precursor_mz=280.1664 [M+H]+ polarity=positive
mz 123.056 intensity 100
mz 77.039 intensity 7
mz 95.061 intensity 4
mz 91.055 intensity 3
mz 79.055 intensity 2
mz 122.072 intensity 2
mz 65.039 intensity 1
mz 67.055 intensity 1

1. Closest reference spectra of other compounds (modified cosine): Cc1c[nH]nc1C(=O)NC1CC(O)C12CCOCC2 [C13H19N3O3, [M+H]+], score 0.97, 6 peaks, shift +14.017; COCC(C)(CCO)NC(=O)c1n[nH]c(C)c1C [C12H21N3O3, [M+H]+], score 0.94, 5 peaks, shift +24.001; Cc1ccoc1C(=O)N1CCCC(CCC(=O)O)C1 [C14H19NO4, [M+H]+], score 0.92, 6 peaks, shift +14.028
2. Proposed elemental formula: C14H21N3O3
3. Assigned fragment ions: 123.056 C6H7N2O+; 95.061 C5H7N2+; 77.039 C6H5+
4. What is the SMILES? Cc1[nH]nc(C(=O)NC2CC(O)C23CCOCC3)c1C
5. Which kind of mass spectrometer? Bruker timsTOF Pro 2
6. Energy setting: 60 eV
7. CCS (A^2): 165.1
